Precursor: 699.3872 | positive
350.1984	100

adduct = [2M+H]+
formula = C20H23N5O
precursor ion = C40H47N10O2+
fragments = 350.1984 C20H24N5O+
instrument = Bruker timsTOF Pro 2
collision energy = 60 eV
ccs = 262.0
